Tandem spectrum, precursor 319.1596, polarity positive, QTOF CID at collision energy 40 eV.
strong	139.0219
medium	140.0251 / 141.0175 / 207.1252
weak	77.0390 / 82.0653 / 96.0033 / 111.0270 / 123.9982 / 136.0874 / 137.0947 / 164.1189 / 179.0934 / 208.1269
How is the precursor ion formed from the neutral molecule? [M+H]+. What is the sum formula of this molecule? C16H22N4OS. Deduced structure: CCc1ccc(C(=O)N2CCC(c3nncn3CC)CC2)s1.
